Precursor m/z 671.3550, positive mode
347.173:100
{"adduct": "[2M+Na]+", "formula": "C20H24N2O2", "precursor_ion": "C40H48N4NaO4+", "fragments": "347.173 C20H24N2NaO2+", "instrument": "Bruker timsTOF Pro 2", "collision_energy": "20/40/60 eV combined", "ccs": "257.9"}
